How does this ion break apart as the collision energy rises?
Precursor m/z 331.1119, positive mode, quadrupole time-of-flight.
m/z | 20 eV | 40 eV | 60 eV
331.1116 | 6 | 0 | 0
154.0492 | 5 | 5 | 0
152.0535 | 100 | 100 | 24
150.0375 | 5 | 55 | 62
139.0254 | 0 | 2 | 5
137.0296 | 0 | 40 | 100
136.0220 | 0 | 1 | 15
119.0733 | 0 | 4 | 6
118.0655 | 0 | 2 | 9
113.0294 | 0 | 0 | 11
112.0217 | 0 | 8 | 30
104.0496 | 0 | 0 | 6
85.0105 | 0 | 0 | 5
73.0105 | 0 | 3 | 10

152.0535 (C8H10NS+) dominates at low energy and 137.0296 (C7H7NS+) at high energy.
1. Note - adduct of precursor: [M+H]+
2. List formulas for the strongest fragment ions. 152.0535 C8H10NS+; 150.0375 C8H8NS+; 137.0296 C7H7NS+; 136.0220 C7H6NS+; 113.0294 C5H7NS+; 112.0217 C5H6NS+
3. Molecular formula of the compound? C17H18N2O3S
4. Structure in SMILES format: Cc1cnc(C(NC(=O)Cc2ccc(C(=O)O)cc2)C2CC2)s1
